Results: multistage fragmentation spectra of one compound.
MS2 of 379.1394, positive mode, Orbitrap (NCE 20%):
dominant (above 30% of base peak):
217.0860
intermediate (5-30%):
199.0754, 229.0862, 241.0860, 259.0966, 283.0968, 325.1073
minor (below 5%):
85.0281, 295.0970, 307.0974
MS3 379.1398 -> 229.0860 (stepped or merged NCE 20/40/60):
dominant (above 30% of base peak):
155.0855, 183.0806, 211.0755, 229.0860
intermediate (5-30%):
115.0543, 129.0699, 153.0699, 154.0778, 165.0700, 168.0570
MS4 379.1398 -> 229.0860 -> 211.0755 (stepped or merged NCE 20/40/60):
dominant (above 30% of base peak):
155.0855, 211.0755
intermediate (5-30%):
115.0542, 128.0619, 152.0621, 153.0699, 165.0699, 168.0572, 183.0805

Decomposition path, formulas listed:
C19H23O8+ -(C5H10O5)-> C14H13O3+ -(H2O)-> C14H11O2+
Adduct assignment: [M+H]+. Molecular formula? C19H22O8. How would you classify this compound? Organooxygen compounds / Carbohydrates and carbohydrate conjugates. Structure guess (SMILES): CC(=O)c1c(C)cc2cccc(O)c2c1OC1OC(CO)C(O)C(O)C1O.
